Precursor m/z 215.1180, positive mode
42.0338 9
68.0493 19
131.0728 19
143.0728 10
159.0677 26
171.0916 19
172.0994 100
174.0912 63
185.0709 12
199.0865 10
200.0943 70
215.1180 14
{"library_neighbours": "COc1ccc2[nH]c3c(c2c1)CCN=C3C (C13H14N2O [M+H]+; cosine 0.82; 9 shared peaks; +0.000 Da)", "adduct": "[M+H]+", "candidate_formulas": "C13H14N2O (+0.5 ppm), C5H16ClFN6 (-0.8 ppm), C10H15FN2O2 (-4.8 ppm)", "formula": "C13H14N2O", "class": "Alkaloids and derivatives / Harmala alkaloids", "np_class": "Alkaloids / Tryptophan alkaloids / Carboline alkaloids", "smiles": "COc1ccc2c3c([nH]c2c1)C(C)=NCC3", "name": "harmaline", "instrument": "Orbitrap ID-X", "collision_energy": "NCE 60%"}
